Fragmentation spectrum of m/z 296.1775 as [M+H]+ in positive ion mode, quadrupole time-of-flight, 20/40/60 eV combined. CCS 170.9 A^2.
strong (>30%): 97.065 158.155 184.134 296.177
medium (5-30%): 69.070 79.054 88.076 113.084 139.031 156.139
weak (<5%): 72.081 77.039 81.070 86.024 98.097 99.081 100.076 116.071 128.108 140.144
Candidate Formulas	C16H26NO2P (+0.4 ppm), C15H22FN3O2 (+2.1 ppm), C18H21N3O (+6.0 ppm), C10H25N5O3S (+8.2 ppm); 13 CHNOPSFCl formulas within 10 ppm
Formula	C15H22FN3O2
Precursor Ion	C15H23FN3O2+
Smiles	n1ccc(NC(=O)N(CCC)CC2CCCCO2)c(F)c1
